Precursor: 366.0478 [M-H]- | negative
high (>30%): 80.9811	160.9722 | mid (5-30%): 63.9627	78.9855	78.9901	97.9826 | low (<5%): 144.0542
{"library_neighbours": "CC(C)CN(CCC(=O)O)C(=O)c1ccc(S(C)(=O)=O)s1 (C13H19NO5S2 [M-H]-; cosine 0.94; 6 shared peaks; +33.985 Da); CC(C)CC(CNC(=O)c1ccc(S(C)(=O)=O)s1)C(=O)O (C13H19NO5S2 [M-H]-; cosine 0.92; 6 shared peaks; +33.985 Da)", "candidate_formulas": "C16H17NO5S2 (+0.7 ppm), C12H13F3N3O5P (+1.6 ppm), C9H15ClFN9S2 (-3.7 ppm), C9H22NO8PS2 (+7.2 ppm), C17H13F3NO3P (-9.4 ppm); 141 CHNOPSFCl formulas within 10 ppm", "formula": "C16H17NO5S2", "fragments": "160.9722 C5H5O2S2-; 80.9811 C4HS-; 78.9855 CH3O2S-; 63.9627 O2S-", "groups": "carboxylic acid; amide; sulfone; benzene ring; thiophene", "smiles": "CC(CNC(=O)c1ccc(S(C)(=O)=O)s1)(C(=O)O)c1ccccc1", "instrument": "Bruker timsTOF Pro 2", "collision_energy": "60 eV", "ccs": "186.0"}
